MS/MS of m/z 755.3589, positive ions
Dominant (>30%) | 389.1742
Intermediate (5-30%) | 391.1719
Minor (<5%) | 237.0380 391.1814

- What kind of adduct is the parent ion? [2M+Na]+
- Identify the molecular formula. C16H26N6O2S
- Instrument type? Bruker timsTOF Pro 2
- CE: stepped 20/40/60 eV
- Collision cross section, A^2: 278.9
